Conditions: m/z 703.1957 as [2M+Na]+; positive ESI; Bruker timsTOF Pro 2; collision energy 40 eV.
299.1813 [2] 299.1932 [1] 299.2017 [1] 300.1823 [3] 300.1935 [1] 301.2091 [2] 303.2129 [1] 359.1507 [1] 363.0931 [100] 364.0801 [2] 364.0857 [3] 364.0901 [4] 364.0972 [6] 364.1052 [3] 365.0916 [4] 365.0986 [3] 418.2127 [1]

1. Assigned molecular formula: C16H15F3N2O3
